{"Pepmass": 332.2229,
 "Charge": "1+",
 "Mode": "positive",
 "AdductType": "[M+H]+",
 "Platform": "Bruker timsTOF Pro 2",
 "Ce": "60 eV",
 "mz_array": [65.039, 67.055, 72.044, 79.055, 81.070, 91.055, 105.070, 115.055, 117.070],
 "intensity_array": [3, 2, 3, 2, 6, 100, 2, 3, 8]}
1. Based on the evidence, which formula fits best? C20H29NO3
2. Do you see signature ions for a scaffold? 91.055 = benzyl/tropylium
3. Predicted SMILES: O=C(CCOC1CCOCC1)NC1CCCCC1c1ccccc1
